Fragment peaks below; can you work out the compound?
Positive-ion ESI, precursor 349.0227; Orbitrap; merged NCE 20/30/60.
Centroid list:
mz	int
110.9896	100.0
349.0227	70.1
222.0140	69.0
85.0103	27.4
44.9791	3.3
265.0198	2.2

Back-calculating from [M+H]+, 349.0227 - 1.0073 yields a neutral mass of 348.0154 Da.
Taking C16H13ClN2OS2 from the 76 candidates at 5 ppm (-1.0 ppm error, RDBE 11).
Fragment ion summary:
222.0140 C11H9ClNS+, loss of C5H5NOS
110.9896 C5H3OS+, loss of C11H11ClN2S
85.0103 C4H5S+, loss of C12H9ClN2OS
These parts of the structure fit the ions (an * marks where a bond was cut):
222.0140 *CCc1csc(-c2ccc(Cl)cc2)n1
110.9896 *C(=O)c1cccs1
85.0103 *c1cccs1
Our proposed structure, c1(Cl)ccc(-c2nc(CCNC(=O)c3cccs3)cs2)cc1, matches the formula C16H13ClN2OS2.
